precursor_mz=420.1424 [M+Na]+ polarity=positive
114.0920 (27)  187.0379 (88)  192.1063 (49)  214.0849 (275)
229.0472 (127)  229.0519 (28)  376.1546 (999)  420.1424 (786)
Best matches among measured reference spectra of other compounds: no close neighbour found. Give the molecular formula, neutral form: C22H23NO6. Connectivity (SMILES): COc1cc2c(cc1OC)C(CC(=O)O)N(C(=O)c1ccc3c(c1)CCO3)CC2. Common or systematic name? 2-[2-(2,3-dihydro-1-benzofuran-5-carbonyl)-6,7-dimethoxy-1,2,3,4-tetrahydroisoquinolin-1-yl]acetic acid. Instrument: Bruker timsTOF Pro 2. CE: 20 eV. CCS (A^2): 210.6.
